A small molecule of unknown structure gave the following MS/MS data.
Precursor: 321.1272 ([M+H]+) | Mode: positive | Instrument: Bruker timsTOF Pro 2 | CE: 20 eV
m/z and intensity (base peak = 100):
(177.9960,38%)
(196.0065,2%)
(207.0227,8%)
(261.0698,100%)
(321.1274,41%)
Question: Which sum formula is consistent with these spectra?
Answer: C16H20N2O3S
Question: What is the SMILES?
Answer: CCCOC1CCCN(C(=O)c2csc(-c3ccoc3)n2)C1
